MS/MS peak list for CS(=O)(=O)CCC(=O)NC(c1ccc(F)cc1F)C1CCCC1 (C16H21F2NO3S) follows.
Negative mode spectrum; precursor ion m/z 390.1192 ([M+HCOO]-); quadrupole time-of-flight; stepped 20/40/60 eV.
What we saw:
(63.962, 9) = O2S-
(78.986, 61) = CH3O2S-
(98.989, 3)
(98.993, 4)
(218.096, 3)
(344.114, 100) = C16H20F2NO3S-
CCS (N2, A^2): 188.3
